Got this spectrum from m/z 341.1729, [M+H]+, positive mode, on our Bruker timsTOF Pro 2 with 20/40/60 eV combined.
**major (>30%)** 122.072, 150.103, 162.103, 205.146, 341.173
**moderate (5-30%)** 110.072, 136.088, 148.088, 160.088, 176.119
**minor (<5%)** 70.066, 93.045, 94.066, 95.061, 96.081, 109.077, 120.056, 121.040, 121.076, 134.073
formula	C17H20N6O2
smiles	Cc1ccc(N2CCCN(Cc3nc(-c4ccoc4)no3)CC2)nn1
name	1-{[3-(furan-3-yl)-1,2,4-oxadiazol-5-yl]methyl}-4-(6-methylpyridazin-3-yl)-1,4-diazepane
